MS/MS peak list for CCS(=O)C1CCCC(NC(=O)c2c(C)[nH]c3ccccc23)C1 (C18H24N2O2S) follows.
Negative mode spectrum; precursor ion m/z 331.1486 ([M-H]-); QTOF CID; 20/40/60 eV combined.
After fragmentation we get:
strong (>30%): 130.066 253.135 331.148
medium (5-30%): 157.054 173.072 199.088 302.109 303.117
weak (<5%): 129.058 185.071 239.119
CCS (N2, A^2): 201.2
